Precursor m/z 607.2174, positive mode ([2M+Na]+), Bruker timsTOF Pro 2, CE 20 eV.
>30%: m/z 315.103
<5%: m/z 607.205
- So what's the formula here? C14H14F2N4O
- What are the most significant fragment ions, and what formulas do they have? 315.103 C14H14F2N4NaO+
